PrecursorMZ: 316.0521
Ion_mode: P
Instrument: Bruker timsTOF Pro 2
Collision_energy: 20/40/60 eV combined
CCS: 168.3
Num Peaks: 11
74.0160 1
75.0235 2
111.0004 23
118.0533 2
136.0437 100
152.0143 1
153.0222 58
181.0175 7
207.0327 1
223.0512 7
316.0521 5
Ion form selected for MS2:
[M+H]+
Which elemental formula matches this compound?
C12H14ClN3O3S
Structure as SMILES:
CCS(=O)(=O)NC(C)c1nc(-c2cccc(Cl)c2)no1
State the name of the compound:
N-{1-[3-(3-chlorophenyl)-1,2,4-oxadiazol-5-yl]ethyl}ethane-1-sulfonamide
